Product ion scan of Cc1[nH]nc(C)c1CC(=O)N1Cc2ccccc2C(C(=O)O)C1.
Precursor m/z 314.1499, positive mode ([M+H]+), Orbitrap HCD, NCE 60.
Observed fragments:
42.034 (3, C2H4N+), 68.049 (13, C4H6N+), 69.057 (2, C4H7N+), 109.076 (100, C6H9N2+), 130.065 (10, C9H8N+), 132.080 (21, C9H10N+), 137.071 (2, C7H9N2O+)
